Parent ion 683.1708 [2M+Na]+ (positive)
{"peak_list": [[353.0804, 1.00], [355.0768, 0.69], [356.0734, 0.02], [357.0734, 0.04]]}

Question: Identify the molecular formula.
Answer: C15H20Cl2N2O2
Question: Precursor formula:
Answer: C30H40Cl4N4NaO4+
Question: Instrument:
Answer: Bruker timsTOF Pro 2
Question: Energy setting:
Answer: 40 eV
Question: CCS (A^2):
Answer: 253.0
